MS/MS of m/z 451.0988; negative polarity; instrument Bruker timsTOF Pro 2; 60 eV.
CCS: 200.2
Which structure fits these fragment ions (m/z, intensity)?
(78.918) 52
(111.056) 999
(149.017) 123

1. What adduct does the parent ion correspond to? [M+HCOO]-
2. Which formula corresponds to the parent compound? C18H23BrN4O2
3. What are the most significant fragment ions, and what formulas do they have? 111.056 C5H7N2O-, 78.918 Br-
4. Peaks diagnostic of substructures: 78.918 = bromide
5. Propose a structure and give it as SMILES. CC(C)c1nc(C2(NC(=O)NCc3ccc(Br)cc3)CCCC2)no1
6. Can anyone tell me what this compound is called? 1-[(4-bromophenyl)methyl]-3-{1-[5-(propan-2-yl)-1,2,4-oxadiazol-3-yl]cyclopentyl}urea
